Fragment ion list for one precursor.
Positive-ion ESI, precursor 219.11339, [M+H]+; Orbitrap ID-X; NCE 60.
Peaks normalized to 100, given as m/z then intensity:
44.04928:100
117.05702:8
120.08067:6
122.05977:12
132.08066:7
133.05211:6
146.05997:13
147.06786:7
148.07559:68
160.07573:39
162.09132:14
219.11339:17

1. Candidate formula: C12H14N2O2
2. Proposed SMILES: O=CN1CC2CC(C1)c1cccc(=O)n1C2
3. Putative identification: N-Formylcytisine
4. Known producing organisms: Spartium junceum, Maackia tashiroi, Ulex europaeus, Thermopsis lanceolata and others
